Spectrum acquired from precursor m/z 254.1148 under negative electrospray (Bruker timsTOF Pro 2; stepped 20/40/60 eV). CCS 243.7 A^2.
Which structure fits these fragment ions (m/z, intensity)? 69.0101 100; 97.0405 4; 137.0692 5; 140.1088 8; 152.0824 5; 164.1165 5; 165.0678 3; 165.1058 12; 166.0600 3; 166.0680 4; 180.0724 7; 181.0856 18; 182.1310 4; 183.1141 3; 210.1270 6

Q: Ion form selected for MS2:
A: [M-H]-
Q: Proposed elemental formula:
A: C11H17N3O4
Q: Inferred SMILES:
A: CCC(CC)(C(=O)O)C(=O)NC(C)c1ncon1
